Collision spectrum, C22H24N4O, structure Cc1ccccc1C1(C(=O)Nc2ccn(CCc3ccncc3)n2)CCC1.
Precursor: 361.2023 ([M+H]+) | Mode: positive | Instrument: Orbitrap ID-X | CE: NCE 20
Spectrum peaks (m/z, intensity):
106.065;1.000
256.145;0.356
129.070;0.075
